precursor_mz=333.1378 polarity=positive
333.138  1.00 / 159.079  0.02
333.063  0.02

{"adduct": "[M+H]+", "formula": "C16H20N4O2S", "smiles": "CN(C1CCN(c2ncnc3ccccc23)C1)S(=O)(=O)C1CC1", "instrument": "Orbitrap ID-X", "collision_energy": "20% (normalized)"}
